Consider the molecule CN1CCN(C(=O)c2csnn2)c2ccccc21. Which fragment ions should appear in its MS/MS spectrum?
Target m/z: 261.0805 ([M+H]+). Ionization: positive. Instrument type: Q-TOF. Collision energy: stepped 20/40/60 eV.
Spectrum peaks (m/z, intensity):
m/z: 148.0999 | I: 100
m/z: 200.0949 | I: 66
m/z: 133.0764 | I: 49
m/z: 147.0917 | I: 30
m/z: 172.0994 | I: 18
m/z: 157.0764 | I: 13
m/z: 233.0751 | I: 13
m/z: 199.0866 | I: 13
m/z: 171.0921 | I: 12
m/z: 185.0713 | I: 12
m/z: 261.0813 | I: 10
m/z: 92.0498 | I: 9
Ion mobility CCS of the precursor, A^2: 153.2
